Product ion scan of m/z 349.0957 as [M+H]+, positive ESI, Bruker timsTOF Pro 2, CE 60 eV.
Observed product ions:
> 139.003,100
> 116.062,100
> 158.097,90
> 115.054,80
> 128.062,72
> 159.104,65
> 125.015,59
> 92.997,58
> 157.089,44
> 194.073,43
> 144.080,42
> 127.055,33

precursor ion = C17H18ClN2O4+
fragments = 159.104 C11H13N+; 158.097 C11H12N+; 139.003 C6H3O4+; 128.062 C10H8+; 125.015 C7H6Cl+; 116.062 C9H8+; 115.054 C9H7+; 92.997 C5HO2+
diagnostic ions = 125.015 = chlorobenzyl
formula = C17H17ClN2O4
groups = carboxylic acid, amide, tertiary amine, benzene ring, pyrrolidine, furan, aryl chloride
smiles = CN1CCC(NC(=O)c2cc(C(=O)O)co2)C1c1ccc(Cl)cc1
